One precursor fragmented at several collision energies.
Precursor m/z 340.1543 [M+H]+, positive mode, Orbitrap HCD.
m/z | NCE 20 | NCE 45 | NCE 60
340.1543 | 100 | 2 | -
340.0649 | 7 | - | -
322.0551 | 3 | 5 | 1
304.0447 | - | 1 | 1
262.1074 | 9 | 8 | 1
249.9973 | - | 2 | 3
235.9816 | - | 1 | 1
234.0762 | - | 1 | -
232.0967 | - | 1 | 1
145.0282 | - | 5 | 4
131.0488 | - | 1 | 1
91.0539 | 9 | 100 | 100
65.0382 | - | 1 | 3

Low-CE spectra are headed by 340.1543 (C20H22NO4+); high-CE spectra are headed by 91.0539 (C7H7+).
1. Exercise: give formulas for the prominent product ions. 91.0539 C7H7+
2. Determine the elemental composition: C20H21NO4
3. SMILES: CCOC(=O)COc1cccc2c1CCN(Cc1ccccc1)C2=O
